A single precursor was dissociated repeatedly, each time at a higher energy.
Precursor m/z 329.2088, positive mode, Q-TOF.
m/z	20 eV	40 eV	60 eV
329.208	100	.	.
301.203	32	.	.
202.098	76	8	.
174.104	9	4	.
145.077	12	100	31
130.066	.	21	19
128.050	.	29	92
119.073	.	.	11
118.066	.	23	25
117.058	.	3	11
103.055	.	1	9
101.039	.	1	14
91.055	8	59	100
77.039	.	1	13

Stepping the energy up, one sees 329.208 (C17H25N6O+) lose its lead to 91.055 (C7H7+).
1. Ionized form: [M+H]+
2. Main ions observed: 145.077 C9H9N2+, 130.066 C9H8N+, 128.050 C9H6N+, 119.073 C8H9N+, 118.066 C8H8N+, 117.058 C8H7N+, 101.039 C8H5+, 91.055 C7H7+
3. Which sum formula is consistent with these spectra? C17H24N6O
4. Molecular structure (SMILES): c1nnnn1CC(=O)NCc1ccc(CN2CCC(C)CC2)cc1
